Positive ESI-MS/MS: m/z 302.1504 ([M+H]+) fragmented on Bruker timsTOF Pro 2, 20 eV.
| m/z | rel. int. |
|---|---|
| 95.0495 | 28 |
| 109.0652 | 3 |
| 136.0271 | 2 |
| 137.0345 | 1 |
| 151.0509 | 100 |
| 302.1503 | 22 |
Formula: C16H19N3O3
Groups: methoxy, urea, pyridine, furan
Name: 3-cyclopropyl-1-(2-methoxypyridin-3-yl)-3-[(5-methylfuran-2-yl)methyl]urea
Smiles: COc1ncccc1NC(=O)N(Cc1ccc(C)o1)C1CC1
